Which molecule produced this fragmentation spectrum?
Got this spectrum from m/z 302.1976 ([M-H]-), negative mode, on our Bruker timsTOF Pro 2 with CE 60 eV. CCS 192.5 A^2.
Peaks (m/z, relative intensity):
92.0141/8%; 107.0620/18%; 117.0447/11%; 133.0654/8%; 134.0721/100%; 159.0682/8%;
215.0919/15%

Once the [M-H]- adduct is accounted for, M = 302.1976 + 1.0073 = 303.2049 Da.
Formula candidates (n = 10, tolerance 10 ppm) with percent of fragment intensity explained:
C16H25N5O -3.4 ppm, 100%
C16H30FNOS +5.5 ppm, 60%
C13H26FN5O2 -7.2 ppm, 84%
C14H30N3O2P -8.9 ppm, 84%
C15H30ClN3O -9.4 ppm, 84%
C16H25N5O explains the most fragment signal, so it is taken as the formula (-3.4 ppm, 7 rings plus double bonds).
MS2 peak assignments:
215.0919 C11H11N4O-, loss of C5H13N
159.0682 C8H7N4-, loss of C8H17NO
134.0721 C7H8N3-, loss of C9H16N2O
117.0447 C7H5N2-, loss of C9H19N3O
107.0620 C6H7N2-, loss of C10H17N3O
Identified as c1(NC(=O)N2CCN(C)CC2C(C)C)cnc(C2CC2)nc1 (molecular formula C16H25N5O).
